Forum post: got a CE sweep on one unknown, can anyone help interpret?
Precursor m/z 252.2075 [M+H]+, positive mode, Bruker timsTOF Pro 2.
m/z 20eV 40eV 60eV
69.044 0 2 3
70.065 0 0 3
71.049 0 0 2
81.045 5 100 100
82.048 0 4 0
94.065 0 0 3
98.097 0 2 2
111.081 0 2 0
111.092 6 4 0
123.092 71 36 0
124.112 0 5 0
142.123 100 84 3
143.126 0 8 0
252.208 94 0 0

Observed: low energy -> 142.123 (C8H16NO+) base peak; high energy -> 81.045 (C4H5N2+) base peak.
- Annotate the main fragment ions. 142.123 C8H16NO+; 123.092 C7H11N2+; 81.045 C4H5N2+
- Formula: C14H25N3O
- Candidate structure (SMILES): CC(O)C1CCCN(Cc2nccn2C(C)C)C1
